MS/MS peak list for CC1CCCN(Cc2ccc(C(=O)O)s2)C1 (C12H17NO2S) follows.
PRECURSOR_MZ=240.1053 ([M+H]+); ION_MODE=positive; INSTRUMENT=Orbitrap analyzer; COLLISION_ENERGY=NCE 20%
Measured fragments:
97.0105 17 C5H5S+
98.0963 10 C6H12N+
141.0005 100 C6H5O2S+
171.0476 5
240.1055 59 C12H18NO2S+
